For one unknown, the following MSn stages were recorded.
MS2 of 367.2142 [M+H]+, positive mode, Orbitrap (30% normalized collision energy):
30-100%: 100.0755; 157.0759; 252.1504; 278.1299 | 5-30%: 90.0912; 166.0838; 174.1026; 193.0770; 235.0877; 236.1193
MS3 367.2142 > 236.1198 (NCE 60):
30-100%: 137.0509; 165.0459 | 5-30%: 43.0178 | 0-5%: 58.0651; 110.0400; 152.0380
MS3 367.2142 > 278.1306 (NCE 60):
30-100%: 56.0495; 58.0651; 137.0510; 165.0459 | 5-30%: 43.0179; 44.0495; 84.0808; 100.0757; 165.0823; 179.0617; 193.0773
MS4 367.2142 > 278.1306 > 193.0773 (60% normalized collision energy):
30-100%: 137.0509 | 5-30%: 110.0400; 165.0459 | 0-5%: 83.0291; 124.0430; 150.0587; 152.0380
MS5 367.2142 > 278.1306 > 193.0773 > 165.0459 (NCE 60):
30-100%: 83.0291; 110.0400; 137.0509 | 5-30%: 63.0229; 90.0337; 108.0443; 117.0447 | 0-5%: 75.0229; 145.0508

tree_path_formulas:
C18H28FN4O3+ -(C6H13NO2)-> C12H15FN3O+
C18H28FN4O3+ -(C4H11NO)-> C14H17FN3O2+ -(C4H7NO)-> C10H10FN2O+ -(C2H4)-> C8H6FN2O+
What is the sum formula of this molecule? C18H27FN4O3. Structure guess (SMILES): CC(=O)N1CCCN(c2ccc(F)cc2NC(=O)NC(C)(C)CO)CC1.
